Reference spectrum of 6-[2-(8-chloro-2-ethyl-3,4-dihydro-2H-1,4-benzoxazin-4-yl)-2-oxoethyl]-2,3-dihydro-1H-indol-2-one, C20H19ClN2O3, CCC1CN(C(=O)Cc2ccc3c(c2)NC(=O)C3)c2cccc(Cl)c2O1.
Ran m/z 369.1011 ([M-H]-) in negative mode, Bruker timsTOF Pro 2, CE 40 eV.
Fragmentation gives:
**BIG PEAKS** 140.9983; 196.0537; 369.1027
**MID-SIZE PEAKS** 142.0059; 144.0452; 145.0529; 167.9858; 172.0401
**SMALL PEAKS** 131.0372; 167.0145; 226.0872
CCS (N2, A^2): 187.8
